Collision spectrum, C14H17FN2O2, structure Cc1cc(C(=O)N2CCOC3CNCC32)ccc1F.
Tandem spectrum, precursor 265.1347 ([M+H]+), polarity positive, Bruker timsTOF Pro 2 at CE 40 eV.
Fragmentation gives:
strong (>30%): 109.0451 [C7H6F+] 137.0402 [C8H6FO+]
weak (<5%): 83.0292
CCS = 160.5
